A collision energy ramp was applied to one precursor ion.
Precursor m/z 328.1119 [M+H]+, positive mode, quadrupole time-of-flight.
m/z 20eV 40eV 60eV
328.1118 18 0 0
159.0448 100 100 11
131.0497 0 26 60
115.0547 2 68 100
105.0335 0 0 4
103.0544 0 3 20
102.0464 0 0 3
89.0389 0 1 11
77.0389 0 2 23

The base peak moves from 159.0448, C10H7O2+, at the lowest energy to 115.0547, C9H7+, at the highest.
fragments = 159.0448 C10H7O2+, 131.0497 C9H7O+, 115.0547 C9H7+, 103.0544 C8H7+, 89.0389 C7H5+, 77.0389 C6H5+
formula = C17H17N3O2S
smiles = C1CN(c2nccs2)CCN1C(=O)C1=Cc2ccccc2OC1
